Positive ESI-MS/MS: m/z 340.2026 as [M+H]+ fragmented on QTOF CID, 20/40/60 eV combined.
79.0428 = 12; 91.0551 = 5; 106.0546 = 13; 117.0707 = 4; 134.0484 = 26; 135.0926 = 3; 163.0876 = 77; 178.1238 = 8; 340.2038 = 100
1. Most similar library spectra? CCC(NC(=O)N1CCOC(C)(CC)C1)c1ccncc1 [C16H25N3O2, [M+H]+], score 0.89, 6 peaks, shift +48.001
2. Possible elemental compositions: C14H31Cl2N5 (-1.0 ppm), C20H25N3O2 (+1.9 ppm), C13H30FN5S2 (+7.8 ppm), C13H30N3O5P (+8.9 ppm); 29 CHNOPSFCl formulas within 10 ppm
3. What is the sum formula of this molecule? C20H25N3O2
4. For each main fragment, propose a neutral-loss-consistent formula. 178.1238 C11H16NO+; 163.0876 C9H11N2O+; 134.0484 C7H6N2O+; 117.0707 C9H9+; 106.0546 C6H6N2+; 91.0551 C7H7+; 79.0428 C5H5N+
5. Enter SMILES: CCC(NC(=O)N1CCOC(Cc2ccccc2)C1)c1ccncc1
